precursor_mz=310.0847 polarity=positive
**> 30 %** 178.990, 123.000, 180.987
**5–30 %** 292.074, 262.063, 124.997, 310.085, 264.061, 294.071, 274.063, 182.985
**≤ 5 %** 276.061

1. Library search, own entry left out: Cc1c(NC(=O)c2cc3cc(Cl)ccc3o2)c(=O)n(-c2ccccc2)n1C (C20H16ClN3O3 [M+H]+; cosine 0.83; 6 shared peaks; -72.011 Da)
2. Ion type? [M+H]+
3. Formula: C15H16ClNO4
4. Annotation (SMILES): O=C(c1oc2ccccc2c1Cl)N1CCCC(O)(CO)C1
5. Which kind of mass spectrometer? Bruker timsTOF Pro 2
6. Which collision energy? stepped 20/40/60 eV
7. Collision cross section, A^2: 165.4
